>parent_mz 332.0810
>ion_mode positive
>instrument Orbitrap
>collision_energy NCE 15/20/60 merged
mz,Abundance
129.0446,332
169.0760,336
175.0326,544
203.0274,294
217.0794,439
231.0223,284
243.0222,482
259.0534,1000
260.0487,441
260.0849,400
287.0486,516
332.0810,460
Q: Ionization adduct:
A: [M+H]+
Q: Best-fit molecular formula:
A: C14H13N5O3S
Q: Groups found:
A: ester; amide; thioether; benzene ring; pyrimidine
Q: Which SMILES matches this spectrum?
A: CCOC(=O)c1nnn2c1nc(SCC(N)=O)c1ccccc12
